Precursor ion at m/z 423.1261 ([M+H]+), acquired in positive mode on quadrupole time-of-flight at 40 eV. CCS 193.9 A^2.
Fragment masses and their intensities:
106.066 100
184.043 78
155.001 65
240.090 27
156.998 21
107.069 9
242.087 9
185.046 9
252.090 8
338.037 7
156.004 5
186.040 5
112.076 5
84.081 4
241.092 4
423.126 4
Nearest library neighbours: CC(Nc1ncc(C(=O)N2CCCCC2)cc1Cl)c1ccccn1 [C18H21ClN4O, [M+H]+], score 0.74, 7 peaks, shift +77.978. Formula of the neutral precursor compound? C19H23ClN4O3S. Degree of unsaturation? 10. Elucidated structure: CS(=O)(=O)Nc1ccc(CNc2ncc(C(=O)N3CCCCC3)cc2Cl)cc1.
